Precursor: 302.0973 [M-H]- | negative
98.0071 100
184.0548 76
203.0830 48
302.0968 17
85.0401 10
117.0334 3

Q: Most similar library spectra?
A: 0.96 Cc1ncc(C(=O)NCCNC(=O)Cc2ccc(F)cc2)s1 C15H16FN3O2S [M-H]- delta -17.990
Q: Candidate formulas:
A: C7H19ClFN7OS (+0.5 ppm), C15H17N3O2S (+1.4 ppm), C14H22ClNO2S (-4.6 ppm), C17H18ClNO2 (+6.5 ppm), C7H16ClF2N7O2 (+7.8 ppm); 45 CHNOPSFCl formulas within 10 ppm
Q: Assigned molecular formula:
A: C15H17N3O2S
Q: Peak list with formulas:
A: 203.0830 C11H11N2O2-, 184.0548 C7H10N3OS-, 98.0071 C4H4NS-, 85.0401 C3H5N2O-
Q: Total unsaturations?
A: 9
Q: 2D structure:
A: Cc1ncc(C(=O)NCCNC(=O)Cc2ccccc2)s1
Q: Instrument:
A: Bruker timsTOF Pro 2
Q: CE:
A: 20/40/60 eV combined
Q: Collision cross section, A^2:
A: 173.8
